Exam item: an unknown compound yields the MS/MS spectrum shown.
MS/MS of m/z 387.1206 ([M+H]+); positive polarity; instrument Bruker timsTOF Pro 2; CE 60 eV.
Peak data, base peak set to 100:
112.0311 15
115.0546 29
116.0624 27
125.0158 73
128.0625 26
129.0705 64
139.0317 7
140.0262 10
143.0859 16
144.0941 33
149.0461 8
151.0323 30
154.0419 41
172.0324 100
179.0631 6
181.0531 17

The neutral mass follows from [M+H]+ as 387.1206 - 1.0073 = 386.1133 Da.
Elemental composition C17H18ClF3N4O (+3.1 ppm, RDBE 9), picked from 155 formulas within 10 ppm.
Interpreting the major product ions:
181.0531 C9H10ClN2+, loss of C8H9F3N2O
149.0461 C6H5N4O+, loss of C11H14ClF3
143.0859 C11H11+, loss of C6H8ClF3N4O
125.0158 C7H6Cl+, loss of C10H13F3N4O; chlorobenzyl
115.0546 C9H7+, loss of C8H12ClF3N4O
Spectrum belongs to 4-(3-chlorophenyl)-N-[1-methyl-3-(trifluoromethyl)-1H-pyrazol-4-yl]piperidine-1-carboxamide (C17H18ClF3N4O); structure given as Cn1cc(NC(=O)N2CCC(c3cccc(Cl)c3)CC2)c(C(F)(F)F)n1.
